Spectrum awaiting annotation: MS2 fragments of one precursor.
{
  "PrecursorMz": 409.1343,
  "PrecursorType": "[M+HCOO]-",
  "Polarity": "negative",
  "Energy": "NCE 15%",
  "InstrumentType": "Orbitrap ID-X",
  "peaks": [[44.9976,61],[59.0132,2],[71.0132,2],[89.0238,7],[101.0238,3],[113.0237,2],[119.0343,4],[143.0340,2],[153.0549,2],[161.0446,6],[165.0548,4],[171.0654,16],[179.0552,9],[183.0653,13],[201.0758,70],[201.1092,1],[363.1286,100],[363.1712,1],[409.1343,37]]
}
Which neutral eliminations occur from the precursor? CH2O2 (formic acid from the adduct) to 363.1286
Give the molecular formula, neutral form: C15H24O10
Structure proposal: OCC1OC(OC2OCCC3C(O)C4OC4(CO)C23)C(O)C(O)C1O
Which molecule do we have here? Dihydrocatalpol
